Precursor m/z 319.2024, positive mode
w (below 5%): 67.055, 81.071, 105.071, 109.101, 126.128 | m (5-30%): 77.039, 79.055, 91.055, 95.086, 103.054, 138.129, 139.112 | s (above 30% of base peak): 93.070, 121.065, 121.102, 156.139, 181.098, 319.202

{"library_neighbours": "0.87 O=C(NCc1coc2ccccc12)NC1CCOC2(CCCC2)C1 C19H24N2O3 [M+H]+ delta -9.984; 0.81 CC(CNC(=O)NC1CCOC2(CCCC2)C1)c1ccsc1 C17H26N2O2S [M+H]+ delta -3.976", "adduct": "[M+H]+", "candidate_formulas": "C11H26N8OS (+0.3 ppm), C18H26N2O3 (+2.5 ppm), C13H27ClN6O (+5.1 ppm), C18H26F4 (-6.1 ppm); 17 CHNOPSFCl formulas within 10 ppm", "formula": "C18H26N2O3", "fragments": "181.098 C9H13N2O2+; 156.139 C9H18NO+; 121.065 C8H9O+", "smiles": "CC(NC(=O)NC1CCOC12CCCCC2)c1cccc(O)c1", "instrument": "Bruker timsTOF Pro 2", "collision_energy": "stepped 20/40/60 eV", "ccs": "173.5"}
